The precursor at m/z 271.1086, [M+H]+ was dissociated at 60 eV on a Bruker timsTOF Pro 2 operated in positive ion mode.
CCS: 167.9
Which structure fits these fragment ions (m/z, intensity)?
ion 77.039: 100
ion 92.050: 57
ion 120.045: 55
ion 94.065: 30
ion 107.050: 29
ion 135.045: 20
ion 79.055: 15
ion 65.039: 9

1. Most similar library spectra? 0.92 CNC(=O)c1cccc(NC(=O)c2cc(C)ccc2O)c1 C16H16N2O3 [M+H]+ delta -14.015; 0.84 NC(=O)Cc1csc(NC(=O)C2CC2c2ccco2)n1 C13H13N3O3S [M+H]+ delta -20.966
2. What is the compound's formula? C15H14N2O3
3. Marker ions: 77.039 = phenyl
4. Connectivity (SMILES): Cc1ccc(O)c(C(=O)Nc2ccc(C(N)=O)cc2)c1
